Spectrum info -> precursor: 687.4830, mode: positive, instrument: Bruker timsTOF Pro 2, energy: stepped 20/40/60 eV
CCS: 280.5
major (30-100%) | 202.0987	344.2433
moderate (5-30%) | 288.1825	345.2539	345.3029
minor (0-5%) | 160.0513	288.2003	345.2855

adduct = [2M+H]+
formula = C19H29N5O
smiles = Cc1nc2c(cnn2C(C)C)cc1C(=O)N1CCN(C(C)(C)C)CC1
